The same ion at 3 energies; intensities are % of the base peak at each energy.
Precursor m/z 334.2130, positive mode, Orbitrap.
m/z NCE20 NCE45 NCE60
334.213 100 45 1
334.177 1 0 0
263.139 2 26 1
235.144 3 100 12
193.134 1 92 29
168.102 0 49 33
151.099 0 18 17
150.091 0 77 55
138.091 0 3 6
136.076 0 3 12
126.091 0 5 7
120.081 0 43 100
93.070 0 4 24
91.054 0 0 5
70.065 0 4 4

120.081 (C8H10N+) becomes the base peak at high energy, while 334.213 (C18H28N3O3+) holds that role at low energy.
1. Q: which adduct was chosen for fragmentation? [M+H]+
2. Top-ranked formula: C18H27N3O3
3. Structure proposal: COc1c(C)cnc(CN2CCOC(C(=O)N3CCCC3)C2)c1C
